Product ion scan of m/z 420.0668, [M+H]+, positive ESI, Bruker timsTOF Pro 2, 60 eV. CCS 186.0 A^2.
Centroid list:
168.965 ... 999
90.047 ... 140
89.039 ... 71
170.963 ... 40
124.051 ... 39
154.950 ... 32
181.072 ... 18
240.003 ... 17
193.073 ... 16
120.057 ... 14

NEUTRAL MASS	419.0593
FORMULA	C17H18BrN5O3
SMILES	n1cn(CC(=O)N(C)Cc2ccc(Br)cc2)c2c(=O)n(C)c(=O)n(C)c12
